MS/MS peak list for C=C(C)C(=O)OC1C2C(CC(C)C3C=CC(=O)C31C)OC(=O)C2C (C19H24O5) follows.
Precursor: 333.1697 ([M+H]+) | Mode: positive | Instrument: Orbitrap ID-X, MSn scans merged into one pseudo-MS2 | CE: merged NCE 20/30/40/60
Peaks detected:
intermediate (5-30%): 229.1226 [C15H17O2+] 219.1384 [C14H19O2+] 173.1327 [C13H17+] 159.1169 [C12H15+] 157.0649 [C11H9O+] 152.0621 131.0855 [C10H11+] 129.0698 [C10H9+] 115.0543 [C9H7+] 105.0698 [C8H9+] 91.0542 [C7H7+]
dominant (>30%): 247.1332 [C15H19O3+] 201.1276 [C14H17O+] 173.0963 [C12H13O+] 158.0727 [C11H10O+] 145.1012 [C11H13+]
